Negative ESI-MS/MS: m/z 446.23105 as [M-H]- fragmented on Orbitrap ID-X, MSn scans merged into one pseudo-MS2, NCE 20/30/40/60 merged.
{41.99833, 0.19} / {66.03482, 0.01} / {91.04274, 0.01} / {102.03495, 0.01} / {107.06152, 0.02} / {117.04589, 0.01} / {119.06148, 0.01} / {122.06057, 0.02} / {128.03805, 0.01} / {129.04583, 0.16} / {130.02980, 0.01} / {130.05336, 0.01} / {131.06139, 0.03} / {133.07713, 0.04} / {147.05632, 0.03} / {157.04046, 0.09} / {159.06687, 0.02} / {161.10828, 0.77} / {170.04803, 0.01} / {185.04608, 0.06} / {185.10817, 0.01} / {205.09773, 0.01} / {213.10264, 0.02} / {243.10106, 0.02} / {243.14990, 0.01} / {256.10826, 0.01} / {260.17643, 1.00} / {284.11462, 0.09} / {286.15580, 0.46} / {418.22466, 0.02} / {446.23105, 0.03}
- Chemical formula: C24H29N7O2
- Please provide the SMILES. c1cc(-n2cnnn2)ccc1CC(=O)NC(CCC)C(=O)Nc1cccc(N2CCCC2)c1
